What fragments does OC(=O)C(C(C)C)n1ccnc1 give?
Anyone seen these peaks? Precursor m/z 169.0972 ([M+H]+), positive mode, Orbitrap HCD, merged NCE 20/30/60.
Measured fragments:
**abundant** 69.044; 127.050; 169.097
**less abundant** 42.034; 56.049; 59.049; 83.060
**low abundance** 41.038; 43.054; 45.033; 55.054; 109.015; 109.039
